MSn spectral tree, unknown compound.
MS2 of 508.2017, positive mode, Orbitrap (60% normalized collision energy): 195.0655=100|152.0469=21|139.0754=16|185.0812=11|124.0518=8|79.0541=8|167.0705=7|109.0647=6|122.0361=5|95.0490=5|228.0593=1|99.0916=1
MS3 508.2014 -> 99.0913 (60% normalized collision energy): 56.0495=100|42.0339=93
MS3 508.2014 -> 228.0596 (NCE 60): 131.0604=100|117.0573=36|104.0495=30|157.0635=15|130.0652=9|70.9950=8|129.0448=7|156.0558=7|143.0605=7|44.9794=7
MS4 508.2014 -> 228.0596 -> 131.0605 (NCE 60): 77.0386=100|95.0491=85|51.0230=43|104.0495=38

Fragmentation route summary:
C26H30N5O4S+ -(C21H19N3O4S)-> C5H11N2+
C26H30N5O4S+ -(C14H20N2O4)-> C12H10N3S+
Adduct: [M+H]+
Formula: C26H29N5O4S
Smiles: COc1cc(C(=O)Nc2ccccc2-c2cn3c(CN4CCNCC4)csc3n2)cc(OC)c1OC
